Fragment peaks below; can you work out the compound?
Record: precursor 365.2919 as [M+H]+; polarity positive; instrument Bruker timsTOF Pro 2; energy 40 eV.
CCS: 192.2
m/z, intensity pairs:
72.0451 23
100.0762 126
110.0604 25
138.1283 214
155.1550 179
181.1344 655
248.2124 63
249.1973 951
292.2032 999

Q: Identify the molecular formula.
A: C20H36N4O2
Q: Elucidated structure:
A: CCN(CC)C(=O)N1CCC(C(=O)N2CCC3(CCNCC3)CC2)CC1
